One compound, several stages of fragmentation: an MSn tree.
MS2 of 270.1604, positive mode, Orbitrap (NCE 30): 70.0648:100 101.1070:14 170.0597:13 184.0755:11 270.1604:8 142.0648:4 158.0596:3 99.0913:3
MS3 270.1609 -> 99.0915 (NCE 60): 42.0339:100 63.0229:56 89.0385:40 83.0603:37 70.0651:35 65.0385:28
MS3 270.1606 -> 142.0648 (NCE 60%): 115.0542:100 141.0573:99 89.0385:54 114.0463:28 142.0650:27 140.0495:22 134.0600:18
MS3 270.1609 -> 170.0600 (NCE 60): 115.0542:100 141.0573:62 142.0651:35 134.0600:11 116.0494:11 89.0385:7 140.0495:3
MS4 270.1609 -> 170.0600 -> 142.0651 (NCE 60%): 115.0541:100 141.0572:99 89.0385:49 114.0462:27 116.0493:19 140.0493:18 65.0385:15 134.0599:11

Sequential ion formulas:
C16H20N3O+ -(C5H12N2)-> C11H8NO+ -(CO)-> C10H8N+
adduct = [M+H]+
formula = C16H19N3O
smiles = c1ccc2c(c1)CCC2Cc1nc(C2CCCN2)no1
